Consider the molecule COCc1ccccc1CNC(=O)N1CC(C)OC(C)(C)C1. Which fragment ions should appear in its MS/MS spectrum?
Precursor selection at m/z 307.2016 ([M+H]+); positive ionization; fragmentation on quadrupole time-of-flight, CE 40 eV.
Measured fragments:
strong (>30%): 73.0654 84.0449 105.0703 146.0605
medium (5-30%): 91.0547 98.0604 112.1127 118.0654 119.0494 120.0813 128.1078 130.1227 156.1025
weak (<5%): 77.0388 93.0704
Ion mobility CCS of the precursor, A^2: 175.2
